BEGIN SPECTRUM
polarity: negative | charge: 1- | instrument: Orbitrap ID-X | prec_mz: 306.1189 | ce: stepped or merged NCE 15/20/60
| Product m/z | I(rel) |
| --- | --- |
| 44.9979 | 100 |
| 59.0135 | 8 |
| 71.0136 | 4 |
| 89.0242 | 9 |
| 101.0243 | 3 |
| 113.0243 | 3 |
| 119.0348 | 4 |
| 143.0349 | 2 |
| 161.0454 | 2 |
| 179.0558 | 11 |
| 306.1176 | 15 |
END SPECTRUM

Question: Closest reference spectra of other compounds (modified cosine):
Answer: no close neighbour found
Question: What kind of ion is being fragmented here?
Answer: [M+HCOO]-
Question: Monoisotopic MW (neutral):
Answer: 261.1212
Question: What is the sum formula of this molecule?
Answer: C11H19NO6
Question: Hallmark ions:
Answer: 113.0243 = hexuronic-acid or hexose ring fragment; 59.0135 = acetate or sugar cross-ring ion
Question: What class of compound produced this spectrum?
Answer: Carbohydrates and carbohydrate conjugates
Question: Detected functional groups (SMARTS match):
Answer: alcohol, nitrile, glycoside
Question: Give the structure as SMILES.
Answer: CC(C#N)C(C)OC1OC(CO)C(O)C(O)C1O
